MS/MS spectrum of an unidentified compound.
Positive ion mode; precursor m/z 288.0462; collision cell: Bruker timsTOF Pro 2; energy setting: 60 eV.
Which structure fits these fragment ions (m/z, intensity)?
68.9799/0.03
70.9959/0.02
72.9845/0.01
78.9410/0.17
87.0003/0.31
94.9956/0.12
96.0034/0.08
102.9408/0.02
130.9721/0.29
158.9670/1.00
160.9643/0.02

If [M+H]+ is correct, the neutral compound is 288.0462 - 1.0073 = 287.0389 Da.
Taking C12H14ClNO3S from the 47 candidates at 10 ppm (+2.2 ppm error, RDBE 6).
The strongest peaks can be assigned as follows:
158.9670 C6H4ClOS+, loss of C6H11NO2
130.9721 C5H4ClS+, loss of C7H11NO3
96.0034 C5H4S+, loss of C7H11ClNO3
94.9956 C5H3S+, loss of C7H12ClNO3
Here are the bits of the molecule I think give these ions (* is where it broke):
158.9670 *C(=O)c1scc(C)c1Cl
130.9721 *c1scc(C)c1Cl
96.0034 *c1scc(C)c1*
94.9956 *c1scc(C)c1*
Assigned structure c1(C)csc(C(=O)N2CC(C)C(C(=O)O)C2)c1Cl; molecular formula C12H14ClNO3S.
